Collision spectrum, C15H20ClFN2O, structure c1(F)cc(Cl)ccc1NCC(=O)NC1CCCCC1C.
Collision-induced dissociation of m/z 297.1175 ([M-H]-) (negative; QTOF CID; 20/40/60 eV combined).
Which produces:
- abundant: 180.0094 [C8H5ClN2O-] / 277.1112 [C15H18ClN2O-]
- less abundant: 111.0012 [C6H4Cl-] / 128.9910 [C6H3ClF-] / 138.0119 [C7H5ClN-] / 151.0068 [C7H4ClN2-] / 297.1186 [C15H19ClFN2O-]
CCS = 174.2
